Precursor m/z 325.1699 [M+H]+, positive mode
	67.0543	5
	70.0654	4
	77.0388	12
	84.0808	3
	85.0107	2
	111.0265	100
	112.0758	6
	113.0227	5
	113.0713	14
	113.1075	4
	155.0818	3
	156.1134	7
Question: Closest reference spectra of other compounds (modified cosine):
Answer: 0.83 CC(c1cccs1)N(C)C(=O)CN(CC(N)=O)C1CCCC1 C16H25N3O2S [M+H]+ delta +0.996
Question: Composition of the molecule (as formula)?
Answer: C15H24N4O2S
Question: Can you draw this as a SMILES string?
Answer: Cc1ccsc1CNC(=O)NCCN1CCN(C(C)=O)CC1
Question: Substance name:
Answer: 1-[2-(4-acetylpiperazin-1-yl)ethyl]-3-[(3-methylthiophen-2-yl)methyl]urea
Question: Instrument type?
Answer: Bruker timsTOF Pro 2
Question: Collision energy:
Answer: 60 eV
Question: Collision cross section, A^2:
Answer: 179.9
